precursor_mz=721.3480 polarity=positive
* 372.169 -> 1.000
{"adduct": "[2M+Na]+", "neutral_mass": "349.1790", "formula": "C21H23N3O2", "fragments": "372.169 C21H23N3NaO2+", "rdbe": "12", "instrument": "Bruker timsTOF Pro 2", "collision_energy": "stepped 20/40/60 eV", "ccs": "273.3"}
